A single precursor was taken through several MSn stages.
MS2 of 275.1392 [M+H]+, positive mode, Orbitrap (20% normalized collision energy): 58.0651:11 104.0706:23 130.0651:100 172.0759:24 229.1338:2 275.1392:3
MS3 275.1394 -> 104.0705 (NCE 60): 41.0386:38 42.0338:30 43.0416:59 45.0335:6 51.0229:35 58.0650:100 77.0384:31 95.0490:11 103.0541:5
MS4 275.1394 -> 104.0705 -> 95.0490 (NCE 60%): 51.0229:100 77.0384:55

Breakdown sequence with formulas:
C15H19N2O3+ -(C11H9NO)-> C4H10NO2+
Formula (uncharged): C15H18N2O3
Give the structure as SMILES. CCC(NC(=O)CCc1c[nH]c2ccccc12)C(=O)O
What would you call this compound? 2-{[3-(1H-indol-3-yl)propanoyl]amino}butanoic acid
